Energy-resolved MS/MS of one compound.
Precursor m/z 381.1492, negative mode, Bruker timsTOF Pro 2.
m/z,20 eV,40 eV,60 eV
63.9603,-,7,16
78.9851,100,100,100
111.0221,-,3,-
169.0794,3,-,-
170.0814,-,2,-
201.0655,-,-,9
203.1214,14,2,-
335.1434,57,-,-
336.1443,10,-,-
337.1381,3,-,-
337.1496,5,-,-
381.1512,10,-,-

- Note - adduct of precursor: [M+HCOO]-
- What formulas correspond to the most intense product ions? 335.1434 C17H23N2O3S-, 78.9851 CH3O2S-
- Elemental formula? C17H24N2O3S
- Any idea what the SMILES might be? CS(=O)(=O)C1CCN(C(=O)NCC2CC(c3ccccc3)C2)C1
